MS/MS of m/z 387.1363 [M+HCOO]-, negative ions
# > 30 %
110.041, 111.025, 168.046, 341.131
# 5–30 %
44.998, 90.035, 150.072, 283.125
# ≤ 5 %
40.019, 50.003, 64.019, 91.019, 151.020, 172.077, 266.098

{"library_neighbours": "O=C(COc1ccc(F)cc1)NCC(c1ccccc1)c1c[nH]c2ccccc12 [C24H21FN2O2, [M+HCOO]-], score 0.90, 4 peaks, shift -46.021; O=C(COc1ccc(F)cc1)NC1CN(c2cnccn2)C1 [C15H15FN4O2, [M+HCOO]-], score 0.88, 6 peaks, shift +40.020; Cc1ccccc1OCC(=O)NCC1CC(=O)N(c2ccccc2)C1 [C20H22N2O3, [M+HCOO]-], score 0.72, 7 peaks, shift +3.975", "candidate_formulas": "C19H19FN2O3 (+0.4 ppm), C12H25ClFN4O2P (-2.0 ppm), C16H23ClF4O (+2.2 ppm); 35 CHNOPSFCl formulas within 5 ppm", "formula": "C19H19FN2O3", "precursor_ion": "C20H20FN2O5-", "smiles": "O=C(COc1ccc(F)cc1)NC1CCC(=O)NC1c1ccccc1", "instrument": "Orbitrap ID-X, MSn scans merged into one pseudo-MS2", "collision_energy": "stepped or merged NCE 15/20/40/60"}
